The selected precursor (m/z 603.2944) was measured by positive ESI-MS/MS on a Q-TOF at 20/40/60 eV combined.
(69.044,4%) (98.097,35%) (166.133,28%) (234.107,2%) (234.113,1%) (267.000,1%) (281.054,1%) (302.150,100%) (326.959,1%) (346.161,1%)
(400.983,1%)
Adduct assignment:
[2M+H]+
Elemental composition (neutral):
C16H19N3O3
Note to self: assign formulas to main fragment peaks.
302.150 C16H20N3O3+, 166.133 C9H16N3+, 98.097 C6H12N+
Structural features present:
amide, phenol, benzene ring, piperidine, imidazole
Tentative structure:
CC1CCN(C(=O)c2ccc(O)cc2O)CC1n1ccnc1
Annotated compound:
4-[3-(1H-imidazol-1-yl)-4-methylpiperidine-1-carbonyl]benzene-1,3-diol
